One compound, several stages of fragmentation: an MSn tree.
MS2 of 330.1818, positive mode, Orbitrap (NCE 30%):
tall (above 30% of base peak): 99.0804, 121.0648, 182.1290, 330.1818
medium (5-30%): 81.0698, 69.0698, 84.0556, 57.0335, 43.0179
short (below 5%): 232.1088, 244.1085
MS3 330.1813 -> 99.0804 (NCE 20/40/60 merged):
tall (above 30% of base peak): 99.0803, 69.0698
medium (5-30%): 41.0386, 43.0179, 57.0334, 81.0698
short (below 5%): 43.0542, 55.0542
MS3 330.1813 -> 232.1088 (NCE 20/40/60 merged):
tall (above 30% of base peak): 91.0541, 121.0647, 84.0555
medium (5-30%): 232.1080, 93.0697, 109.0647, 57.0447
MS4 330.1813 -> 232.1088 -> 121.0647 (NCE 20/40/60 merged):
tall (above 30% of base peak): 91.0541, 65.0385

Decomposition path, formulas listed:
C18H24N3O3+ -(C12H13N3O2)-> C6H11O+
C18H24N3O3+ -(C6H10O)-> C12H14N3O2+ -(C4H5N3O)-> C8H9O+
Which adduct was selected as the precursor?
[M+H]+
Best-fit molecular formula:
C18H23N3O3
Report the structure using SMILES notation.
COc1ccccc1CC(=O)Nc1cnn(CC2CCOCC2)c1
